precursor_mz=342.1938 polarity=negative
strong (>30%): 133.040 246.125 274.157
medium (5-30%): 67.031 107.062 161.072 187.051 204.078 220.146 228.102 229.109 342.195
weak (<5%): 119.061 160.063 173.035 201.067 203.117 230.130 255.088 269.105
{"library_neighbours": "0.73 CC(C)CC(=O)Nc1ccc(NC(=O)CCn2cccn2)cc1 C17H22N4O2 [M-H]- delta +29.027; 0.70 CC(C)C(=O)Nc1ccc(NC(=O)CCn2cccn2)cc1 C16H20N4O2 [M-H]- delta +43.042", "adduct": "[M-H]-", "formula": "C18H25N5O2", "rdbe": "9", "name": "N-(3-{2-[methyl(propan-2-yl)amino]acetamido}phenyl)-2-(1H-pyrazol-1-yl)propanamide", "smiles": "CC(C)N(C)CC(=O)Nc1cccc(NC(=O)C(C)n2cccn2)c1", "instrument": "Bruker timsTOF Pro 2", "collision_energy": "40 eV", "ccs": "193.6"}
